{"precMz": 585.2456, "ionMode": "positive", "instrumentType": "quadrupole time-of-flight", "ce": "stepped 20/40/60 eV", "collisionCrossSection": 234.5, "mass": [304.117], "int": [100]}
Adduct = [2M+Na]+
Neutral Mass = 281.1277
Formula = C15H15N5O
